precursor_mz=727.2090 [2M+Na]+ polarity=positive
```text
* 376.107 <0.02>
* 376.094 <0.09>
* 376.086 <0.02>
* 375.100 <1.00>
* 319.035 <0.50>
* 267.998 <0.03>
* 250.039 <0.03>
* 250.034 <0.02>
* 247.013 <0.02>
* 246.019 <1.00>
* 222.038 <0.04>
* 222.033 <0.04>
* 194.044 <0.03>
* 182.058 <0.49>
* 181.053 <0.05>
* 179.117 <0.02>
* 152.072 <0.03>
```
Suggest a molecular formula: C16H20N2O5S. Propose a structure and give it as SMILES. CCC(C)N(CC(=O)O)S(=O)(=O)c1ccc(OC)c2cccnc12. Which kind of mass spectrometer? Bruker timsTOF Pro 2. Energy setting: 60 eV. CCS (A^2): 261.5.
